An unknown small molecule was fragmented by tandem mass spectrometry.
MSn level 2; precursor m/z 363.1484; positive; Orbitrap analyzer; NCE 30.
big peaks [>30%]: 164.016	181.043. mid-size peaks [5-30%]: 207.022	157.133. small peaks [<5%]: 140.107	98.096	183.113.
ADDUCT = [M+H]+
FORMULA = C17H22N4O3S
SMILES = CC(=O)N1CCC(CNC(=O)NCc2csc(-c3ccco3)n2)CC1
